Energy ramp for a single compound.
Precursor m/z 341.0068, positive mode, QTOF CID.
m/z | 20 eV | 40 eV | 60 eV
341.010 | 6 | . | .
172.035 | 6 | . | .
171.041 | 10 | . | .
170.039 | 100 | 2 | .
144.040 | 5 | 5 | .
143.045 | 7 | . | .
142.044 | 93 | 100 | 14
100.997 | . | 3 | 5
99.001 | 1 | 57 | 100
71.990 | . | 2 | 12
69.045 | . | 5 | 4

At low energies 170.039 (C6H8N3OS+) dominates the spectrum; 99.001 (C3H3N2S+) does so at high energies.
adduct	[M+H]+
formula	C12H13BrN4OS
smiles	Cc1nnc(N(C)CC(=O)Nc2ccccc2Br)s1
